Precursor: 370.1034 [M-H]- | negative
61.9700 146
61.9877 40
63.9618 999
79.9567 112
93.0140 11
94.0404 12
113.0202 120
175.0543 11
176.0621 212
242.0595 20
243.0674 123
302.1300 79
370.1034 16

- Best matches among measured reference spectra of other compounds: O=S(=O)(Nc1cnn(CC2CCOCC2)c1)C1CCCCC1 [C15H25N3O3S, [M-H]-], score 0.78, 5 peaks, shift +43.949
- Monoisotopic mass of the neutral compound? 371.1115
- Which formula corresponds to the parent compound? C16H19F2N3O3S
- Determine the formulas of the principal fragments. 113.0202 C6H3F2-, 79.9567 O3S-, 63.9618 O2S-, 61.9700 NOS-
- Can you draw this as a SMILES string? O=S(=O)(Cc1cc(F)ccc1F)Nc1cnn(CC2CCCCO2)c1
- MS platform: Orbitrap ID-X
- Energy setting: NCE 45%
